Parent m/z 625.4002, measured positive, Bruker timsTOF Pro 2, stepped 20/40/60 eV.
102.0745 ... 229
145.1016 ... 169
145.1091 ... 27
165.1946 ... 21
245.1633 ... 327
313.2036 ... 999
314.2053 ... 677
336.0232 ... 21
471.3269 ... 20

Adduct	[2M+H]+
Formula	C18H24N4O
Rdbe	9
Smiles	Cc1ccc2c(c1)C(NC(=O)NCCCn1ccnc1)C(C)C2
Name	3-(2,6-dimethyl-2,3-dihydro-1H-inden-1-yl)-1-[3-(1H-imidazol-1-yl)propyl]urea
